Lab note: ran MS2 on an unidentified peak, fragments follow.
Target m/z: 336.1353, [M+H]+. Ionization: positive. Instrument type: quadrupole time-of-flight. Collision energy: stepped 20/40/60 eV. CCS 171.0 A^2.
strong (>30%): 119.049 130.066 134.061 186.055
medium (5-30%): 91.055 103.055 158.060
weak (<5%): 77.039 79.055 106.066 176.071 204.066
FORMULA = C19H17N3O3
SMILES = Cc1ccc(-c2ocnc2C(=O)N(C)c2ccc(C(N)=O)cc2)cc1
